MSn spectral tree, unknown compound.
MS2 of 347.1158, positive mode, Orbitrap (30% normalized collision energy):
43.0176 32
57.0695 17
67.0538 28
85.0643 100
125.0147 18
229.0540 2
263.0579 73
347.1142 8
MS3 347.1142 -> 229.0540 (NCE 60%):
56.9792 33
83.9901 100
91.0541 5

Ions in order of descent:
C18H20ClN2O3+ -(C5H10O3)-> C13H10ClN2+
ADDUCT	[M+H]+
FORMULA	C18H19ClN2O3
SMILES	O=C(NCc1ccc(Cl)cc1)c1ccc(OCC2CCCO2)nc1
